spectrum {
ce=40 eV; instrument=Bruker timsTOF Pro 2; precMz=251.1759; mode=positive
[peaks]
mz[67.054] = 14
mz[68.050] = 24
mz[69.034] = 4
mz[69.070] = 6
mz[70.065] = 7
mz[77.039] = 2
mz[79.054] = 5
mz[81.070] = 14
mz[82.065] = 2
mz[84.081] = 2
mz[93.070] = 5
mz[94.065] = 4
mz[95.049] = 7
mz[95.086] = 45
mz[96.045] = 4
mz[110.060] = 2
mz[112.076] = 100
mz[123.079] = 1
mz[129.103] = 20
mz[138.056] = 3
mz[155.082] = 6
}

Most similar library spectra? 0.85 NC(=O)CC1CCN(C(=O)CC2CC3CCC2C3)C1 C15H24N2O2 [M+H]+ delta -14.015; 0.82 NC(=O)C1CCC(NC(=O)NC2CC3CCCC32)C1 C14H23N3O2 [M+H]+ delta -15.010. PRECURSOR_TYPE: [M+H-H2O]+. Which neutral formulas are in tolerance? C14H24N2O3 (+1.8 ppm), C11H25FN2O4 (-2.4 ppm), C9H25ClN6O (+5.0 ppm), C8H25N6O2P (+5.7 ppm), C14H27ClF2 (+8.4 ppm); 10 CHNOPSFCl formulas within 10 ppm. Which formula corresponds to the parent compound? C14H24N2O3. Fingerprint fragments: 70.065 = pyrrolinium (proline/pyrrolidine immonium). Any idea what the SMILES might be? NC(=O)CC1CCN(C(=O)CC2(O)CCCCC2)C1.
